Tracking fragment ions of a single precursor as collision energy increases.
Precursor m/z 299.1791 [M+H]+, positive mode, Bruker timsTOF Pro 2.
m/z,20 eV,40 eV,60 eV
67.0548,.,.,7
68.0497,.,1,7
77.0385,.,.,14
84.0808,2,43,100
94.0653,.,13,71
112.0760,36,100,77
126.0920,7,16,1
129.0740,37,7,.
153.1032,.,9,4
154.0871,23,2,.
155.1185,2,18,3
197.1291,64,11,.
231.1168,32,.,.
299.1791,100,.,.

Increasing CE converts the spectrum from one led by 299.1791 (C15H27N2O2S+) to one led by 84.0808 (C5H10N+).
FRAGMENTS	231.1168 C10H19N2O2S+, 197.1291 C10H17N2O2+, 155.1185 C8H15N2O+, 154.0871 C8H12NO2+, 129.0740 C7H13S+, 126.0920 C7H12NO+, 112.0760 C6H10NO+, 94.0653 C6H8N+
FORMULA	C15H26N2O2S
SMILES	CC(=O)N1CCC(C(=O)NCCSC2CCCC2)CC1
